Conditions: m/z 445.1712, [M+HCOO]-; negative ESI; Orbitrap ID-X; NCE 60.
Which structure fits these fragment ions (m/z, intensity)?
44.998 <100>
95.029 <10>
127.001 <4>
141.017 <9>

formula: C21H25FN4OS
smiles: O=C(CSc1ccc(F)cc1)NC1CCN(c2cc3c(nn2)CCCC3)CC1
